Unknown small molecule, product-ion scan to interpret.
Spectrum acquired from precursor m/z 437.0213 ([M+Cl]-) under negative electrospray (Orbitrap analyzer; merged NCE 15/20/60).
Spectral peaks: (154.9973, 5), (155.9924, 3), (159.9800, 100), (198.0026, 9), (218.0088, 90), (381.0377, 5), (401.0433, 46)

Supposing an [M+Cl]- ion, M works out to 437.0213 - 34.9694 = 402.0519 Da.
Mass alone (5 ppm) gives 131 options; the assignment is C16H16F2N2O4S2, error -0.1 ppm, RDBE 9.
The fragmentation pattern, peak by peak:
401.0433 C16H15F2N2O4S2-, loss of hydrogen chloride (ClH)
381.0377 C16H14FN2O4S2-, loss of ClFH2
218.0088 C8H6F2NO2S-, loss of C8H10ClNO2S
198.0026 C8H5FNO2S-, loss of C8H11ClFNO2S
154.9973 C7H4FOS-, loss of C9H12ClFN2O3S
Answer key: PEPA (C16H16F2N2O4S2); SMILES NC(=O)COc1c(F)cc(SCCNS(=O)(=O)c2ccccc2)cc1F
